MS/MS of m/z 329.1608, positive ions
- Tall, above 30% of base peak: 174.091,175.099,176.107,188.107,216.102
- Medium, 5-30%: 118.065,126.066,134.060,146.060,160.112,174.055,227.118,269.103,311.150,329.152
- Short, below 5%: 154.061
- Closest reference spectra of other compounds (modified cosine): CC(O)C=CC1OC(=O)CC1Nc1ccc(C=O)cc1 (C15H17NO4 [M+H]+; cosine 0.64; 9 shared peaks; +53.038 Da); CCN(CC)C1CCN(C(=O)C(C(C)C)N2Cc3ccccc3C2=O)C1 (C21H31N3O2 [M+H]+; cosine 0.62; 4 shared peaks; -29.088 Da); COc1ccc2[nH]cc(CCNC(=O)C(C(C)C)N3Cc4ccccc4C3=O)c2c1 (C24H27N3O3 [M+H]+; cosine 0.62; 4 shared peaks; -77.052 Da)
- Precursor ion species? [M+H]+
- Formulas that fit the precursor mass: C17H20N4O3 (-0.1 ppm), C16H28Cl2F2 (-0.3 ppm), C14H24ClF3N2O (+1.8 ppm), C14H27ClF2N2S (-5.0 ppm); 23 CHNOPSFCl formulas within 5 ppm
- Molecular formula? C17H20N4O3
- Peak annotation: 216.102 C13H14NO2+; 188.107 C12H14NO+; 174.091 C11H12NO+
- m/z 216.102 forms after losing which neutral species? C4H7N3O
- What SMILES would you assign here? Cc1noc(CNC(=O)COc2cccc3c2ccn3C(C)C)n1
- Which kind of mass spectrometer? Orbitrap ID-X
- CE: 30% (normalized)
